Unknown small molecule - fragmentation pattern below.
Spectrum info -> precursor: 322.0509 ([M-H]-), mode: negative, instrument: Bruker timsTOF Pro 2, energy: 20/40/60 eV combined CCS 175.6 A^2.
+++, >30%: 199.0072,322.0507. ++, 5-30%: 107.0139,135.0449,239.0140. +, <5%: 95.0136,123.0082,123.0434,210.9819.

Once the [M-H]- adduct is accounted for, M = 322.0509 + 1.0073 = 323.0582 Da.
For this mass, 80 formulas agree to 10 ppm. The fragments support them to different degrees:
C13H13N3O5S +1.8 ppm, 100%
C16H10ClN5O +2.4 ppm, 100%
C15H10N5O2P +3.0 ppm, 100%
C13H13N3O5S and C16H10ClN5O tie on the fragments. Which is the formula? C13H13N3O5S (+1.8 ppm, RDBE 9).
Peak-by-peak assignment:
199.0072 C8H7O4S-, loss of C5H5N3O
135.0449 C8H7O2-, loss of C5H5N3O3S
107.0139 C6H3O2-, loss of C7H9N3O3S
Give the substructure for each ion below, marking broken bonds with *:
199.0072 *S(=O)(=O)c1ccc2c(c1)OCCO2
135.0449 *c1ccc2c(c1)OCCO2
Conclusion: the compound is n1c(NS(=O)(=O)c2ccc3c(c2)OCCO3)noc1C1CC1, formula C13H13N3O5S.
